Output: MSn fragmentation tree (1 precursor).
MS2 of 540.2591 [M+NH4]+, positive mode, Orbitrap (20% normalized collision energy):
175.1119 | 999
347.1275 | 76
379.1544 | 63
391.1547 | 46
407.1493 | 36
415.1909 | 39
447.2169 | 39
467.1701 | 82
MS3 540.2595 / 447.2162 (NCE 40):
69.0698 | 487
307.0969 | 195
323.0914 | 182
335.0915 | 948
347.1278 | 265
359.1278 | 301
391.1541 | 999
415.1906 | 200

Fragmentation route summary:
C30H38NO8+, minus C2H7NO3 gives C28H31O5+
- What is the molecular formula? C30H34O8
- What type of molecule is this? Phenols / Benzenediols
- Best-matching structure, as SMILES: COC(=O)C1(Cc2ccc(O)c(CC=C(C)C)c2)OC(=O)C(OC)=C1c1cc(O)c(O)c(CC=C(C)C)c1
